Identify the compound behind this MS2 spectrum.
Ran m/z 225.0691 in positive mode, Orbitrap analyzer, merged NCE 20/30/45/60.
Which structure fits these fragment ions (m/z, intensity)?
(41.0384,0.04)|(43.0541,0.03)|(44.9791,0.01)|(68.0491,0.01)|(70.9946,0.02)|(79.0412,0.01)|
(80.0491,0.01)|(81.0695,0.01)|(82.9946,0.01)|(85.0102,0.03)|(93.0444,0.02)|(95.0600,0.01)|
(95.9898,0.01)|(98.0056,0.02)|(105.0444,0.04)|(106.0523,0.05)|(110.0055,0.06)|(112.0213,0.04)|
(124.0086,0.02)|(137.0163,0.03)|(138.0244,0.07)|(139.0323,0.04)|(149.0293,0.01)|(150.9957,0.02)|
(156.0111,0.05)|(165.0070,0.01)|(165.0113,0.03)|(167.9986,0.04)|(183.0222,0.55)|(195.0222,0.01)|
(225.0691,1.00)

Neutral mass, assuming [M+H]+: 225.0691 - 1.0073 = 224.0618 Da.
My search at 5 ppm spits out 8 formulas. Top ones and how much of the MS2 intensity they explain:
C10H12N2O2S -0.6 ppm, 99%
C8H6F2N6 -1.7 ppm, 64%
C10H9F5 -2.8 ppm, 52%
m/z 138.0244 fits C10H12N2O2S (as C6H6N2S+) and rules out C8H6F2N6.
Preferred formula C10H12N2O2S -- -0.6 ppm, RDBE 6, strongest fragment support.
Going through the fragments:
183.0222 C7H7N2O2S+, loss of propene (C3H6)
167.9986 C6H4N2O2S+, loss of C4H9
165.0113 C7H5N2OS+, loss of C3H8O
139.0323 C6H7N2S+, loss of C4H6O2
138.0244 C6H6N2S+, loss of C4H7O2
43.0541 C3H7+, loss of C7H6N2O2S
41.0384 C3H5+, loss of C7H8N2O2S
Fragment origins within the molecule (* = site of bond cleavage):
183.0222 *c1nn(C)c2sc(C(=O)O)cc12
167.9986 *c1nn(*)c2sc(C(=O)O)cc12
165.0113 *C(=O)c1cc2c(*)nn(C)c2s1
139.0323 *c1cc2c(*)nn(C)c2s1
The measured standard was 1-methyl-3-(propan-2-yl)-1H-thieno[2,3-c]pyrazole-5-carboxylic acid (C10H12N2O2S), SMILES Cn1nc(C(C)C)c2cc(C(=O)O)sc21.
